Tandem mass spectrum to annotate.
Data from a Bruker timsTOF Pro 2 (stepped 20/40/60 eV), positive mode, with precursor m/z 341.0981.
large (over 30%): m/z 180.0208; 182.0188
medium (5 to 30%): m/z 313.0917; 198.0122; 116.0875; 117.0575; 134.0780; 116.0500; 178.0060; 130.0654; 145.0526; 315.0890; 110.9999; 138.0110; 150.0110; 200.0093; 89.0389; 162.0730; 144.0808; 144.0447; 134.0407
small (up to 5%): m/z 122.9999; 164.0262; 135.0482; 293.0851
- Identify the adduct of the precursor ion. [M+H]+
- Candidate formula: C15H15ClF2N4O
- Top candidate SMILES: O=C(c1cn(-c2ccccc2Cl)nn1)N1CCCCC1C(F)F
